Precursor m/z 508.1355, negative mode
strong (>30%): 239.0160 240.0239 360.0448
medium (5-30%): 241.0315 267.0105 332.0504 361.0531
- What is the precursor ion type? [M+Cl]-
- Formula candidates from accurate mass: C28H27NO4S (0.0 ppm), C13H32Cl2F2N7O3P (+2.5 ppm), C23H22F3N5O3 (-2.9 ppm), C21H30ClFN3O4P (+3.1 ppm), C14H32N7O5PS2 (+3.6 ppm); 130 CHNOPSFCl formulas within 5 ppm
- Formula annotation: C28H27NO4S
- Which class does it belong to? Organic oxygen compounds > Organooxygen compounds > Carbonyl compounds
- Putative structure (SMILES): O=C(c1ccc(OCCN2CCCCC2)cc1)c1c(-c2ccc(O)cc2)sc2cc(O)ccc12
- Any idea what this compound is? raloxifene
- MS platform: Orbitrap ID-X
- Which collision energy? NCE 60%
